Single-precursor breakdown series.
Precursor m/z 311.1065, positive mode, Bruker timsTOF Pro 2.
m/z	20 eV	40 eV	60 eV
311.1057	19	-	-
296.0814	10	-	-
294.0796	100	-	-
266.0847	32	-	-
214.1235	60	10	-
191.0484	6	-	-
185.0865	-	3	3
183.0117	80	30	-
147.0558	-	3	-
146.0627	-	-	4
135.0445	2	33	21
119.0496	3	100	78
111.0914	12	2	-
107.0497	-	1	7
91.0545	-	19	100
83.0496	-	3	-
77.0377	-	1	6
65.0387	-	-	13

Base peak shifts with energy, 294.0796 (C14H16NO4S+) first, then 91.0545 (C7H7+) at the top of the ramp.
{"adduct": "[M+H]+", "formula": "C14H18N2O4S", "smiles": "NC(=O)C1CN(S(=O)(=O)c2ccc3c(c2)CCO3)CC1C"}
